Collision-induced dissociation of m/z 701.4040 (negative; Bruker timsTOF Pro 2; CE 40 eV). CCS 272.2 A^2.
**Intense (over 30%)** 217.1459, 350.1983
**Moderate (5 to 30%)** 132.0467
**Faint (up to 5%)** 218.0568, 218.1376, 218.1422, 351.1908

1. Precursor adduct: [2M-H]-
2. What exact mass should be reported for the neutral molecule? 351.2059
3. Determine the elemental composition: C20H25N5O
4. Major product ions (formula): 350.1983 C20H24N5O-, 217.1459 C12H17N4-, 132.0467 C8H6NO-
5. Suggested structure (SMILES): Cc1cnccc1CC(=O)N1CC(c2nc(C3CC3)n[nH]2)C(C2CC2)C1
